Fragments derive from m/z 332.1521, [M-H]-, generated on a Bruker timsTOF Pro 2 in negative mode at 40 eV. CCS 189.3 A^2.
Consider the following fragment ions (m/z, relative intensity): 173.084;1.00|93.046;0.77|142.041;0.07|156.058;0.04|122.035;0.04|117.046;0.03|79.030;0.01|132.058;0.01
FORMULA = C19H19N5O
GROUPS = urea, benzene ring, pyridine, pyrazole
SMILES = N(C(=O)Nc1cc(C)nn1-c1ccccn1)C1Cc2ccccc2C1
